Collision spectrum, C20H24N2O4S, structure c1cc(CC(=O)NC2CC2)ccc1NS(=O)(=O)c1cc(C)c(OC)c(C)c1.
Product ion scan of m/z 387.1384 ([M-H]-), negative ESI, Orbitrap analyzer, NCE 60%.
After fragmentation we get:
mz[136.0518]=25, mz[147.0802]=14, mz[184.0879]=8, mz[185.0263]=26 C8H9O3S-, mz[209.0828]=17, mz[224.1063]=100, mz[225.1143]=9, mz[268.1321]=15
